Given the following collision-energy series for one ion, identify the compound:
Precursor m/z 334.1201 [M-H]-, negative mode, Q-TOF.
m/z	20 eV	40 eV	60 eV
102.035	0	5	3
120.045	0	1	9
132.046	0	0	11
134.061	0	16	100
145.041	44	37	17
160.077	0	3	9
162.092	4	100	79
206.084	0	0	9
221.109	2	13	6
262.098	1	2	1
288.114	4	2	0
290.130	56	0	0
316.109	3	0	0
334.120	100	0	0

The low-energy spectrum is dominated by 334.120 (C19H16N3O3-), the high-energy spectrum by 134.061 (C8H8NO-).
1. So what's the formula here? C19H17N3O3
2. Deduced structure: CC1CCN(C(=O)c2n[nH]c(=O)c3ccccc23)c2c(O)cccc21
